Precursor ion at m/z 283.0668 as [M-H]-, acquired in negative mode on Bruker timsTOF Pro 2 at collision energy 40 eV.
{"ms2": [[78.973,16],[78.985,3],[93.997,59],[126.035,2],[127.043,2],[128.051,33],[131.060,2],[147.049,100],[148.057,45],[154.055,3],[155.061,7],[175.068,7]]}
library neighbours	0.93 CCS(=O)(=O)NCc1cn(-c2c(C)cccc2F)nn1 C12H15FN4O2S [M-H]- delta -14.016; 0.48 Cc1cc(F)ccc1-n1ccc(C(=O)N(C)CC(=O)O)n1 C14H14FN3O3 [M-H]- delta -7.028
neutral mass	284.0743
formula	C11H13FN4O2S
fragments	175.068 C10H8FN2-, 93.997 CH4NO2S-, 78.973 HNO2S-
rdbe	7
smiles	Cc1cccc(F)c1-n1cc(CNS(C)(=O)=O)nn1
name	N-{[1-(2-fluoro-6-methylphenyl)-1H-1,2,3-triazol-4-yl]methyl}methanesulfonamide
